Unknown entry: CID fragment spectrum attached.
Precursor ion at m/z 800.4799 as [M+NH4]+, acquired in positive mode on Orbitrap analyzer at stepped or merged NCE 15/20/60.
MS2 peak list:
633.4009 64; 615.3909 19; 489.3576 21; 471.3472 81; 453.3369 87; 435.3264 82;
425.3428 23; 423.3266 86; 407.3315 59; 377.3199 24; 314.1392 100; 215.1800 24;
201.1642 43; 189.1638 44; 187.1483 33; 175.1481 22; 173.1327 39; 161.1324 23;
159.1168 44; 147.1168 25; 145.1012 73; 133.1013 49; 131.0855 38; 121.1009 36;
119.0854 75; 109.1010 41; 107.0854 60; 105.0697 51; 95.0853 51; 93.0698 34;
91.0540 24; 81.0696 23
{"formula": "C41H66O14", "name": "3-Ara-28-Glc-Bayogenin", "smiles": "CC1(C)CCC2(C(=O)OC3OC(CO)C(O)C(O)C3O)CCC3(C)C(=CCC4C5(C)CC(O)C(OC6OCC(O)C(O)C6O)C(C)(CO)C5CCC43C)C2C1"}
